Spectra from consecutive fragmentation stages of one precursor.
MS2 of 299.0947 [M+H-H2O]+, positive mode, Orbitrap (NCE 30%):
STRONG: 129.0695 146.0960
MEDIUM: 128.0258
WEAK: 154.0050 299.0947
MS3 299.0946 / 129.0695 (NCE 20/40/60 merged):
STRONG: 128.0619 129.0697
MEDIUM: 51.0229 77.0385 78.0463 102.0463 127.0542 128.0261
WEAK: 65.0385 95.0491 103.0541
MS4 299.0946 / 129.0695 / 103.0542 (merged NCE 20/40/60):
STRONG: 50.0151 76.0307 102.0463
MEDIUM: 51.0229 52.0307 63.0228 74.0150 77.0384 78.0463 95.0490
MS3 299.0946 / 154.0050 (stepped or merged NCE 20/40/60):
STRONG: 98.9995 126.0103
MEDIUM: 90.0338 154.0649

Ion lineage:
C17H16ClN2O+, minus C7H7ClN2O gives C10H9+, minus C2H2 gives C8H7+
C17H16ClN2O+, minus C10H11N gives C7H5ClNO+
Write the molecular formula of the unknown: C17H17ClN2O2
Please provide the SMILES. O=C(NCC1(O)CCc2ccccc21)Nc1ccccc1Cl
